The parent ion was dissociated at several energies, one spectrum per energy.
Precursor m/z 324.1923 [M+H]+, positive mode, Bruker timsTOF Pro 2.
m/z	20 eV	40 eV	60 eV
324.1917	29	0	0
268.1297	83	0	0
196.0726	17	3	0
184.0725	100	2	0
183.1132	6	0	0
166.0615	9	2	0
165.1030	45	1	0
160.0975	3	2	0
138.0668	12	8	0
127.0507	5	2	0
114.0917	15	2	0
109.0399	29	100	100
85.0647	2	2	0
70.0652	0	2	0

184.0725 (C7H10N3O3+) is most intense at low collision energy but is overtaken by 109.0399 (C5H5N2O+) at high collision energy.
Q: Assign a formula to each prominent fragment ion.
268.1297 C12H18N3O4+; 196.0726 C8H10N3O3+; 184.0725 C7H10N3O3+; 165.1030 C9H13N2O+; 138.0668 C6H8N3O+; 114.0917 C6H12NO+; 109.0399 C5H5N2O+
What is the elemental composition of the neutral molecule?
C16H25N3O4
Structural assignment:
Cc1cc(C(=O)N(CC(=O)O)C2CCOCC2)nn1C(C)(C)C
